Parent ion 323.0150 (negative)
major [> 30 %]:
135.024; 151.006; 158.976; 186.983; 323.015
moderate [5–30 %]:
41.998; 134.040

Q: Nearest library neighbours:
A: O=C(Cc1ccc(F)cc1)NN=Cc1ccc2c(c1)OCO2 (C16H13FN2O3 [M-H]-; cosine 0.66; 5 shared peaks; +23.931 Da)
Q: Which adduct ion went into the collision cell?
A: [M-H]-
Q: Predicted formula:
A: C15H11Cl2FN2O
Q: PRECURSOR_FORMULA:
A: C15H10Cl2FN2O-
Q: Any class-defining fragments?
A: 41.998 = cyanate
Q: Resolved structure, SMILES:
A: O=C(Cc1ccc(F)cc1)NN=Cc1ccc(Cl)cc1Cl
Q: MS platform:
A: Orbitrap ID-X
Q: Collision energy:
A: NCE 30
